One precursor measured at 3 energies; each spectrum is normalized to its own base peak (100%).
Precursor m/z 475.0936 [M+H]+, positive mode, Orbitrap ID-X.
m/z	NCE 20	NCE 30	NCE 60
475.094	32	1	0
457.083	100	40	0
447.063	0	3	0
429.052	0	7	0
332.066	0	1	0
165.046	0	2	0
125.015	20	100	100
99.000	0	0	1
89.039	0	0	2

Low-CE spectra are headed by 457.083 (C22H19Cl2N4O3+); high-CE spectra are headed by 125.015 (C7H6Cl+).
fragments	457.083 C22H19Cl2N4O3+, 125.015 C7H6Cl+
formula	C22H20Cl2N4O4
class	Purines and purine derivatives
smiles	Cn1c(=O)n(CCCO)c(=O)c2c1nc(Oc1cccc(Cl)c1)n2Cc1ccc(Cl)cc1
